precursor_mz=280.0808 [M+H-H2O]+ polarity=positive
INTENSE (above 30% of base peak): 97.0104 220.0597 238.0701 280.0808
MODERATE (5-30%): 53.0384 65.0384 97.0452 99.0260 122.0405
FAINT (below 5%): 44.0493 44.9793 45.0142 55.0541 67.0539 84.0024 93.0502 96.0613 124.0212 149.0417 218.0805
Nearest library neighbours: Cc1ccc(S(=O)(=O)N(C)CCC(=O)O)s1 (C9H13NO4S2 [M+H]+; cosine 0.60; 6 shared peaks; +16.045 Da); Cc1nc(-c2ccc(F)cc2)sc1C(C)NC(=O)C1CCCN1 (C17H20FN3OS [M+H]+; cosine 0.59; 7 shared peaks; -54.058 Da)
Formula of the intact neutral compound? C12H16BNO5S
Determine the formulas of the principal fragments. 238.0701 C10H13BNO3S+; 220.0597 C10H11BNO2S+; 122.0405 C5H5BNO2+; 99.0260 C5H7S+; 97.0452 C4H6BO2+; 97.0104 C5H5S+; 65.0384 C5H5+; 53.0384 C4H5+
Known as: Vaborbactam
SMILES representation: c1(CC(=O)NC2CCC(CC(=O)O)OB2O)cccs1
Instrument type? Orbitrap ID-X, MSn scans merged into one pseudo-MS2
Energy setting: stepped or merged NCE 20/30/40/60
